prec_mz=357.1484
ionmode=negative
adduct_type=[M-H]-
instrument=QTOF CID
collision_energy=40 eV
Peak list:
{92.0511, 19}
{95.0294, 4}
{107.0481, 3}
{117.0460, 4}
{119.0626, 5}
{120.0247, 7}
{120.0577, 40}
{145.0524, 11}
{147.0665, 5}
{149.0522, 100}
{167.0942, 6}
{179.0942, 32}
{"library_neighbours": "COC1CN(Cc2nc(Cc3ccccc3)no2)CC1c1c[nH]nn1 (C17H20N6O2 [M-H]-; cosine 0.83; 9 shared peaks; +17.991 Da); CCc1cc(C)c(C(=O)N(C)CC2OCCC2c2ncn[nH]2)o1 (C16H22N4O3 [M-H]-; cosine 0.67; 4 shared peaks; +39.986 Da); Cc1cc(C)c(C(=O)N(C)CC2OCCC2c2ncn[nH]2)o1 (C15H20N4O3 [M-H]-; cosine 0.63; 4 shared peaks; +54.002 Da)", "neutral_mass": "358.1554", "formula": "C17H19FN6O2", "fragments": "179.0942 C8H11N4O-, 167.0942 C7H11N4O-, 149.0522 C8H6FN2-, 147.0665 C7H7N4-, 145.0524 C7H5N4-, 95.0294 C6H4F-, 92.0511 C6H6N-", "smiles": "COC1CN(Cc2nc(Cc3cccc(F)c3)no2)CC1c1c[nH]nn1"}
